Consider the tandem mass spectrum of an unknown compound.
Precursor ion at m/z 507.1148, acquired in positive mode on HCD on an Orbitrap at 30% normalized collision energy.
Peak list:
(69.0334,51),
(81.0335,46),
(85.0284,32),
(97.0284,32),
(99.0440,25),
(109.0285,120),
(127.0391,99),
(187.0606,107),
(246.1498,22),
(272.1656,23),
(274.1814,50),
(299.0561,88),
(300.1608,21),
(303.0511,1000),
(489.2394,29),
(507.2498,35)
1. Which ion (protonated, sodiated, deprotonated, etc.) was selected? [M+H]+
2. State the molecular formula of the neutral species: C23H22O13
3. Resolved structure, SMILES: CC(=O)OCC1OC(Oc2c(-c3ccc(O)c(O)c3)oc3cc(O)cc(O)c3c2=O)C(O)C(O)C1O
4. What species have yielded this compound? Morus alba, Consolida oliveriana and others
